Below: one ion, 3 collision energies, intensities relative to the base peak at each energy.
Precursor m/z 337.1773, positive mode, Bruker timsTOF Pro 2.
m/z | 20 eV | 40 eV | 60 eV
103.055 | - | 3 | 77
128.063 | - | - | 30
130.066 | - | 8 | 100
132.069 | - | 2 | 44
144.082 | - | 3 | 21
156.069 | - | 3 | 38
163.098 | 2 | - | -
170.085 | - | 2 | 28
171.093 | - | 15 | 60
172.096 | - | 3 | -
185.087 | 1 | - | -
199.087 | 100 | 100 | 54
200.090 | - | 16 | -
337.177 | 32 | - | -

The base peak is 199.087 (C12H11N2O+) when the collision energy is low and 130.066 (C9H8N+) when it is high.
1. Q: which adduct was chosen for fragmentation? [M+H]+
2. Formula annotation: C18H20N6O
3. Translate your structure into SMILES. n1c[nH]nc1C1CCCN1C(=O)c1ccc(-n2nc(C)cc2C)cc1
